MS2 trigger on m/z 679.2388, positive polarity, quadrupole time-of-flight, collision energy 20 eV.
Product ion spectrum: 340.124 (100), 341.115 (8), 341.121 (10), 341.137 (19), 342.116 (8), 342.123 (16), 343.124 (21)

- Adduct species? [2M+H]+
- Which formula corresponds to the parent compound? C16H19ClFN3O2
